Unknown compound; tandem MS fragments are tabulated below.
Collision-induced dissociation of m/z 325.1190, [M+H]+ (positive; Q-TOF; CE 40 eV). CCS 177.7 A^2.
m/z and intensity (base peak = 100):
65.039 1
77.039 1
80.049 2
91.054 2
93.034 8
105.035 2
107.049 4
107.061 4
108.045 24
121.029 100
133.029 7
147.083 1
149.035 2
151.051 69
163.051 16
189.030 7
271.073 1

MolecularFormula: C18H16N2O4
Structural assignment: O=C(Nc1ccc2oc(=O)[nH]c2c1)c1ccccc1OCC1CC1
Any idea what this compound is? 2-(cyclopropylmethoxy)-N-(2-oxo-2,3-dihydro-1,3-benzoxazol-5-yl)benzamide
